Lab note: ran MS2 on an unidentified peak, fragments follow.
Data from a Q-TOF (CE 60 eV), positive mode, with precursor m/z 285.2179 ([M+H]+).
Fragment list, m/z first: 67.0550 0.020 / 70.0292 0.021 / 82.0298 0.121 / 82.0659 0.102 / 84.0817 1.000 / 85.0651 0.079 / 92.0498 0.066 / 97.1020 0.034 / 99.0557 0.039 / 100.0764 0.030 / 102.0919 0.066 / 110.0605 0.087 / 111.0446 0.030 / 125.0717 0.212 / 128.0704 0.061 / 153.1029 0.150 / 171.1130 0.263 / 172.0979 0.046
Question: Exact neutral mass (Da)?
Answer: 284.2100
Question: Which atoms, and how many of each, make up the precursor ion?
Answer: C15H29N2O3+
Question: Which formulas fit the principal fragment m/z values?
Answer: 171.1130 C8H15N2O2+, 125.0717 C6H9N2O+, 84.0817 C5H10N+
Question: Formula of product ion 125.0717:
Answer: C6H9N2O+
Question: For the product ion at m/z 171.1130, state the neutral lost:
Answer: C7H14O
Question: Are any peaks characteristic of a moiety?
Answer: 84.0817 = tetrahydropyridinium (piperidine type)
Question: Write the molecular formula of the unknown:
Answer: C15H28N2O3
Question: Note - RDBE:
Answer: 3
Question: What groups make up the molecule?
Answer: alcohol; urea; piperidine
Question: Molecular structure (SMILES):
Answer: CC1CCCCC1OCCNC(=O)N1CCCC(O)C1
